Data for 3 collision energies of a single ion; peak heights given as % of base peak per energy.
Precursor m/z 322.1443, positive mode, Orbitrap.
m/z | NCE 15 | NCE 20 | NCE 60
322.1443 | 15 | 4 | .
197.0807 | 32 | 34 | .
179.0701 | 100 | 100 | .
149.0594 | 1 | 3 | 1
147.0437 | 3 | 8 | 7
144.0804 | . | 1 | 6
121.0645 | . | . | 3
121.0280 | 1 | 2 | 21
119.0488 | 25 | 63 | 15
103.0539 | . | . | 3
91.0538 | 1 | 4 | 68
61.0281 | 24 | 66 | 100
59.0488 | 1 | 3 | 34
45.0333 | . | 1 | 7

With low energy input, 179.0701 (C10H11O3+) is the prominent product ion; with high energy input, 61.0281 (C2H5O2+) is.
{"adduct": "[M+H]+", "fragments": "179.0701 C10H11O3+; 121.0280 C7H5O2+; 119.0488 C8H7O+; 91.0538 C7H7+; 61.0281 C2H5O2+; 59.0488 C3H7O+", "formula": "C20H19NO3", "smiles": "COCCOc1ccccc1C(=O)Nc1cccc2ccccc12"}
